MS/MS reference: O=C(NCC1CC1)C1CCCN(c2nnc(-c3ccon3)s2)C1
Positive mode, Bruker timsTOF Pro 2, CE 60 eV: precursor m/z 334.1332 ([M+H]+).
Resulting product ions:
strong (>30%): 151.992 [C5H2N3OS+] 170.003 181.019 [C6H5N4OS+] 207.035 [C8H7N4OS+] 245.049 [C11H9N4OS+]
medium (5-30%): 93.058 [C6H7N+] 95.024 96.986 [C3HN2S+]
Collision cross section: 178.5
